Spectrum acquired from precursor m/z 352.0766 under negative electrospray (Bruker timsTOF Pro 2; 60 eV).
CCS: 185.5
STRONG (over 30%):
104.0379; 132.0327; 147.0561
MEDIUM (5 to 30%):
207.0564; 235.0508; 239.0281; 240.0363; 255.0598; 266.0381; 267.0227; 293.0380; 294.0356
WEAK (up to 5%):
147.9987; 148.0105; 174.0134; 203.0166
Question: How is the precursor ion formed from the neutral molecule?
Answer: [M-H]-
Question: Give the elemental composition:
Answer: C18H15N3O3S
Question: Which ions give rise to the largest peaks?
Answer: 294.0356 C15H8N3O2S-, 293.0380 C16H9N2O2S-, 266.0381 C14H8N3OS-, 255.0598 C14H11N2OS-, 174.0134 C8H4N3S-
Question: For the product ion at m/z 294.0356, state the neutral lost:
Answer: C3H6O
Question: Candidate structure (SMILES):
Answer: COc1cccc(Nc2nc(-c3ccc4c(c3)NC(=O)CO4)cs2)c1
